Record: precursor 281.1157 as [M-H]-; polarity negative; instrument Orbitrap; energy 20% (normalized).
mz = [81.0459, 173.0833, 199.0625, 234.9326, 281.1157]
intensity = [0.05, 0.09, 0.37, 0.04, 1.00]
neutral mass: 282.1229
candidate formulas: C14H14N6O (+0.2 ppm), C14H22N2S2 (+1.9 ppm), C12H24FO2PS (+3.9 ppm), C9H14F4N6 (+4.9 ppm), C13H18N2O5 (+5.0 ppm); 15 CHNOPSFCl formulas within 5 ppm
formula: C14H14N6O
fragments: 199.0625 C10H7N4O-, 173.0833 C9H9N4-, 81.0459 C4H5N2-
rdbe: 11
smiles: Cc1nc(-c2cccc(NC(=O)c3cnn(C)c3)c2)n[nH]1
